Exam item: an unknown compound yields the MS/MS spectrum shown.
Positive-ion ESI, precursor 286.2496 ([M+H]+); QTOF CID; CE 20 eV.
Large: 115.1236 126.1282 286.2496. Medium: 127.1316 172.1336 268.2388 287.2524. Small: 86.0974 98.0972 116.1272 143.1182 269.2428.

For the [M+H]+ case the neutral comes to 286.2496 - 1.0073 = 285.2423 Da.
Unique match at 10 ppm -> C15H31N3O2 (+2.4 ppm, RDBE = 2)
Here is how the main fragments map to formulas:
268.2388 C15H30N3O+, loss of water (H2O)
172.1336 C9H18NO2+, loss of C6H14N2
126.1282 C8H16N+, loss of C7H16N2O2
115.1236 C6H15N2+, loss of C9H17NO2
86.0974 C5H12N+, loss of C10H20N2O2
This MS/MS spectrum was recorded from CC1CCC(C)N1C(C)C(=O)NCC(C)(O)CN(C)C, which has the formula C15H31N3O2.
